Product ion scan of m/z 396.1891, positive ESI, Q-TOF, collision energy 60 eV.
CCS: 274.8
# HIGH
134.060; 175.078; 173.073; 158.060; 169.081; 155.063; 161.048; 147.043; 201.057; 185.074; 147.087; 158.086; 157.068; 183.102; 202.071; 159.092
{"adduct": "[M+H]+", "formula": "C20H24F3N3O2", "smiles": "Cn1cc(CNCC2(C(F)(F)F)CCC2)c(-c2ccc3c(c2)OCCCO3)n1"}
